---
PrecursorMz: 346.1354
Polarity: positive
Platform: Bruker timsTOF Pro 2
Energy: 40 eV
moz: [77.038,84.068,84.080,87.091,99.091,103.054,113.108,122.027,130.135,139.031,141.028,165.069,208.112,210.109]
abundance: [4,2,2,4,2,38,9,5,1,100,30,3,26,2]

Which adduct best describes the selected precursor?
[M+H]+
Top-ranked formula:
C15H24ClN3O2S
Annotated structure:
CC(c1ccc(Cl)cc1)N1CCN(CCNS(C)(=O)=O)CC1
